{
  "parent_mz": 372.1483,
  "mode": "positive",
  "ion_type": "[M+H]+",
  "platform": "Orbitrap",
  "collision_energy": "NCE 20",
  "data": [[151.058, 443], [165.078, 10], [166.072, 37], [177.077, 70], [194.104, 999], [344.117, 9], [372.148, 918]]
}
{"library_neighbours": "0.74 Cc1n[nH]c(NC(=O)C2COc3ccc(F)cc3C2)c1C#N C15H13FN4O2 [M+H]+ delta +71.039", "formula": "C18H21N5O2S", "smiles": "CCOc1nccn2c(CNC(=O)C3(c4cccs4)CCCC3)nnc12"}
